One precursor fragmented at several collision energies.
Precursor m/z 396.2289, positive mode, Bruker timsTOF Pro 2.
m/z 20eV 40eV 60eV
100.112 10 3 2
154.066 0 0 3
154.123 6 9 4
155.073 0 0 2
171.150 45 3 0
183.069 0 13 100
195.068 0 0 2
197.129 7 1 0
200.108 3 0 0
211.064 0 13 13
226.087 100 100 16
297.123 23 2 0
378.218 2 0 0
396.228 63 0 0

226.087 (C14H12NO2+) is most intense at low collision energy but is overtaken by 183.069 (C12H9NO+) at high collision energy.
adduct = [M+H]+
formula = C23H29N3O3
smiles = COc1ccc(Nc2ccccc2C(=O)NCCC(=O)N2CCCCCC2)cc1
